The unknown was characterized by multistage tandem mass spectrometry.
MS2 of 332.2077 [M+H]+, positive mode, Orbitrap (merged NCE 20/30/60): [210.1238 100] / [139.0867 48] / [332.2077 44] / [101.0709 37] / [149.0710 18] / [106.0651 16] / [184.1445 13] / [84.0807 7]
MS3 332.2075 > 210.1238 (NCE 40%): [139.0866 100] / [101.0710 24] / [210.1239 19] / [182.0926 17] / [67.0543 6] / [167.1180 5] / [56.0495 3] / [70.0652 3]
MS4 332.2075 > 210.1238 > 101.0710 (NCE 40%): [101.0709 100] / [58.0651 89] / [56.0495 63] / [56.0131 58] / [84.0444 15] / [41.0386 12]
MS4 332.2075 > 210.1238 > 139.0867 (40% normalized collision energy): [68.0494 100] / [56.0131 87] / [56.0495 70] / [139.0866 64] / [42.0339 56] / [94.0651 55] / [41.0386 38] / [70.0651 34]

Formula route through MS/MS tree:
C17H26N5O2+ -(C7H10N2)-> C10H16N3O2+ -(C6H7NO)-> C4H9N2O+
C17H26N5O2+ -(C7H10N2)-> C10H16N3O2+ -(C3H5NO)-> C7H11N2O+
1. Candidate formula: C17H25N5O2
2. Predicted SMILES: Cc1ncccc1CNC(=O)N1CCC(N2CCCNC2=O)CC1
